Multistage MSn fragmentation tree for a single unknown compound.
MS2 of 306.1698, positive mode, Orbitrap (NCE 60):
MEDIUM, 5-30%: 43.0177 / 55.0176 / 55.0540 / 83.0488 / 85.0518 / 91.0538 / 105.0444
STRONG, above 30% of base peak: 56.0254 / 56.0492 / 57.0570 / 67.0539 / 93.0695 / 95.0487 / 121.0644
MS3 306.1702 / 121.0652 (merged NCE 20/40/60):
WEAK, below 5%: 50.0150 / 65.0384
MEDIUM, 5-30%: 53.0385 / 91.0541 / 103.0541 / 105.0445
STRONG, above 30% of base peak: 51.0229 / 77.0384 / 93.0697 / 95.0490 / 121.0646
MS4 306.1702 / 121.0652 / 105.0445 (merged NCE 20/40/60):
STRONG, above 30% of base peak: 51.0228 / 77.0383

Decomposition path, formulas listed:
C17H24NO4+, minus C9H15NO3 gives C8H9O+
{"adduct": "[M+H]+", "formula": "C17H23NO4", "smiles": "CC(Oc1ccccc1)C(=O)N1CC(OCC2CCOC2)C1"}
